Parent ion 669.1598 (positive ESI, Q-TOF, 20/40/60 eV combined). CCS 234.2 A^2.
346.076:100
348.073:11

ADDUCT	[2M+Na]+
FORMULA	C15H18ClN3OS
